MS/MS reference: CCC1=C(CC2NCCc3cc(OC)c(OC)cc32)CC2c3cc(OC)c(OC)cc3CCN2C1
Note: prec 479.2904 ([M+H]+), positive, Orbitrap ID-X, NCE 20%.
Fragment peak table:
• x=192.1019 y=100 C11H14NO2+
• x=206.1178 y=2 C12H16NO2+
• x=286.1806 y=2 C18H24NO2+
• x=288.1962 y=8 C18H26NO2+
• x=479.2900 y=9 C29H39N2O4+
